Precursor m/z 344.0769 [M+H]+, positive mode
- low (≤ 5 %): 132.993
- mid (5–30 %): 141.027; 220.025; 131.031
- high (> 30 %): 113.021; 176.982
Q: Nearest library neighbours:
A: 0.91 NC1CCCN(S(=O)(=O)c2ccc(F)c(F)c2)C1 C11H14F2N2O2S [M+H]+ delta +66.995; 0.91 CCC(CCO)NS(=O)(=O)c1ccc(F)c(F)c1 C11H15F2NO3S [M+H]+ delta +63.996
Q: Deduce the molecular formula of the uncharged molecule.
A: C15H15F2NO4S
Q: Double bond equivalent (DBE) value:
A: 8
Q: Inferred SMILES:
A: COc1ccccc1OCCNS(=O)(=O)c1cc(F)cc(F)c1
Q: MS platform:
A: Bruker timsTOF Pro 2
Q: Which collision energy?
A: 40 eV
Q: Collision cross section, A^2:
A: 181.9
